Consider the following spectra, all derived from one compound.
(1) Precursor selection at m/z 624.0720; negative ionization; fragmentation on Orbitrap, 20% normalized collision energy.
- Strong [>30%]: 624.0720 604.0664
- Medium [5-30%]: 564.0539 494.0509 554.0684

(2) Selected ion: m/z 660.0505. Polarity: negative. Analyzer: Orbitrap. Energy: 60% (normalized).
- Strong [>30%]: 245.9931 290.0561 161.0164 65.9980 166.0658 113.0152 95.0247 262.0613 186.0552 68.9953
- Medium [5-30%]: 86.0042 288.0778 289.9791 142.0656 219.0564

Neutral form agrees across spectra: 625.0793 from 624.0720 as [M-H]-; 625.0811 from 660.0505 as [M+Cl]-.
Neutral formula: C26H17ClF9N3O3. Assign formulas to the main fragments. from the [M+Cl]- precursor, 166.0658 C12H8N-, 113.0152 C4H2FN2O-, 95.0247 C4H3N2O-, 68.9953 CF3-, 65.9980 C3NO-. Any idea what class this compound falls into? Naphthalenecarboxylic acids and derivatives. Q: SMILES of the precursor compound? O=C(CNC(=O)c1ccc(C2=NOC(c3cc(Cl)cc(C(F)(F)F)c3)(C(F)(F)F)C2)c2ccccc12)NCC(F)(F)F. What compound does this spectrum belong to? Afoxolaner.
